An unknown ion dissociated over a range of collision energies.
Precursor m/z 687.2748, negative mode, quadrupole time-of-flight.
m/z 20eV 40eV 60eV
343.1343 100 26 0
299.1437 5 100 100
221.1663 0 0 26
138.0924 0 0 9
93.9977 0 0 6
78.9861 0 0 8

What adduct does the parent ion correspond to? [2M-H]-
Can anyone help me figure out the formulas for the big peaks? 299.1437 C14H23N2O3S-; 221.1663 C13H21N2O-
Which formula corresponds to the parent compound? C15H24N2O5S
Resolved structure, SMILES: CS(=O)(=O)N1CCC(CNC(=O)C2(C(=O)O)CC3(CCC3)C2)C1
